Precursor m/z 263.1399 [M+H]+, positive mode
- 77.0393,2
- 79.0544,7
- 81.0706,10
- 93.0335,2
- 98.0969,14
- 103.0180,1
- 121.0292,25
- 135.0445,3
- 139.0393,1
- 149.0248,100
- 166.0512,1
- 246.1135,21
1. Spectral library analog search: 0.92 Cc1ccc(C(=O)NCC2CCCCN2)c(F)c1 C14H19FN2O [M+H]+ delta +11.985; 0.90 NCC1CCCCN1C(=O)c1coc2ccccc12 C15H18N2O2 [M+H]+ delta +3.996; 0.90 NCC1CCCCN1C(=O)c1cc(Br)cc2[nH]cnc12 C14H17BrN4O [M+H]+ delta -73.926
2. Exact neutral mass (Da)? 262.1317
3. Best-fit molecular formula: C14H18N2O3
4. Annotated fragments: 246.1135 C14H16NO3+, 149.0248 C8H5O3+, 121.0292 C7H5O2+
5. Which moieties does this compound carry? carboxylic acid; amide; secondary amine; benzene ring; piperidine
6. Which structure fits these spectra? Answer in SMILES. O=C(O)c1ccc(C(=O)NCC2CCCCN2)cc1
7. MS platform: Bruker timsTOF Pro 2
8. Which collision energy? 40 eV
9. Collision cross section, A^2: 166.6
